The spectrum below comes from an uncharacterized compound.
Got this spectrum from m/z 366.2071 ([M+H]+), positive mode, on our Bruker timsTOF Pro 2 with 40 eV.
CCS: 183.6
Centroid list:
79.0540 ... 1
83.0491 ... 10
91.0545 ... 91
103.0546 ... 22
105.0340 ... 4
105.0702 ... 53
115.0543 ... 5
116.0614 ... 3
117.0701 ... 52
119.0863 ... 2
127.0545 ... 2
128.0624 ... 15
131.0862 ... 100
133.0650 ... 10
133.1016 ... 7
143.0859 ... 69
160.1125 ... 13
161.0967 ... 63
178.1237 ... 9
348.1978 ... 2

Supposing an [M+H]+ ion, M works out to 366.2071 - 1.0073 = 365.1998 Da.
40 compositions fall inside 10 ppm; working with C23H27NO3 (+2.0 ppm; RDBE 11).
My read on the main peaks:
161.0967 C11H13O+, loss of C12H15NO2
160.1125 C11H14N+, loss of C12H14O3
143.0859 C11H11+, loss of C12H17NO3
131.0862 C10H11+, loss of C13H17NO3
128.0624 C10H8+, loss of C13H20NO3
117.0701 C9H9+, loss of C14H19NO3
105.0702 C8H9+, loss of C15H19NO3
103.0546 C8H7+, loss of C15H21NO3
91.0545 C7H7+, loss of C16H21NO3; benzyl/tropylium
Here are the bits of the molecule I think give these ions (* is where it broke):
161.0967 *C1(c2ccccc2)CCOCC1
105.0702 *CC(*)c1ccccc1
103.0546 *CC(*)c1ccccc1
91.0545 *C(*)c1ccccc1
Taken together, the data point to C(=O)(N1CC(C)OC(c2ccccc2)C1)C1(c2ccccc2)CCOCC1 (C23H27NO3).
